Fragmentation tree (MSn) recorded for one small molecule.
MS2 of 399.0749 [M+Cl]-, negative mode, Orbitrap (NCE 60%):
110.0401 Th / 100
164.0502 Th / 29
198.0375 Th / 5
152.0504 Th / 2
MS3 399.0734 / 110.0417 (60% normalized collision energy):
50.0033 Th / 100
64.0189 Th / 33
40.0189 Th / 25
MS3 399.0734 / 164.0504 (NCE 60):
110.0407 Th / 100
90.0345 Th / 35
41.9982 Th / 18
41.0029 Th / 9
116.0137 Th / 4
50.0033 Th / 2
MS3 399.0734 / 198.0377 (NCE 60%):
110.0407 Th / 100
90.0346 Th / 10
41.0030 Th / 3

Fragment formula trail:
C18H18ClF2N2O2S-, minus C12H13ClFNO2S gives C6H5FN-
Question: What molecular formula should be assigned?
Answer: C18H18F2N2O2S
Question: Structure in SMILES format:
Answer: O=C(CCSCCC(=O)Nc1cccc(F)c1)Nc1cccc(F)c1
Question: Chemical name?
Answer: 3-{[3-(3-fluoroanilino)-3-oxopropyl]sulfanyl}-N-(3-fluorophenyl)propanamide
